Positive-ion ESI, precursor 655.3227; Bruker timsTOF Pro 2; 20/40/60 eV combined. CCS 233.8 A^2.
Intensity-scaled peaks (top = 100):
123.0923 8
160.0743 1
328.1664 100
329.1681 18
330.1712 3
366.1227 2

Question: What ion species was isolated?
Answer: [2M+H]+
Question: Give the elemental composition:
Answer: C18H21N3O3
Question: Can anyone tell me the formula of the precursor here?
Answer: C36H43N6O6+
Question: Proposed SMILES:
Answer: C1C(CC(=O)O)c2ccccc2N1C(=O)Cc1c(C)nn(C)c1C
Question: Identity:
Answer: 2-{1-[2-(1,3,5-trimethyl-1H-pyrazol-4-yl)acetyl]-2,3-dihydro-1H-indol-3-yl}acetic acid
